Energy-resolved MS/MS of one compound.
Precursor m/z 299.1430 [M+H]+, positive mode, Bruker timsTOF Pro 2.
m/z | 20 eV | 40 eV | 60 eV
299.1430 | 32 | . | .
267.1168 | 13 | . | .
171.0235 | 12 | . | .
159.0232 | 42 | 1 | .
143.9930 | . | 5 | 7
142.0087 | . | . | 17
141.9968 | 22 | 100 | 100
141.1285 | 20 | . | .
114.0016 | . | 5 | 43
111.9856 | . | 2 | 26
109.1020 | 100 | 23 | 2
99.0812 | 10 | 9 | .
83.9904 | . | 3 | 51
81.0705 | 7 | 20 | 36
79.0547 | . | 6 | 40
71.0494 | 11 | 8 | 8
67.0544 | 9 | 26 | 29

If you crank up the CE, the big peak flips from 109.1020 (C8H13+) to 141.9968 (C5H4NO2S+).
Proposed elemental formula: C14H22N2O3S. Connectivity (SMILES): CCC1(CC)C(NC(=O)c2csc(CO)n2)CC1OC.
